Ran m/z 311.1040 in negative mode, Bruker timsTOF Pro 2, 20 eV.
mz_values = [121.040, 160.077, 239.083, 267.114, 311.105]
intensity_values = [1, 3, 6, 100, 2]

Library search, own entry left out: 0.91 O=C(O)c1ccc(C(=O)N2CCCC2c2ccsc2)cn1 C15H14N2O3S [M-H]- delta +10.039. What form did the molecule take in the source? [M-H]-. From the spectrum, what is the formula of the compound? C17H16N2O4. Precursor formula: C17H15N2O4-. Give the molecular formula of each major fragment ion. 267.114 C16H15N2O2-, 239.083 C14H11N2O2-. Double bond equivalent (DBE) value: 11. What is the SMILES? Cc1cccc2c1OCCC2NC(=O)c1cccc(C(=O)O)n1.
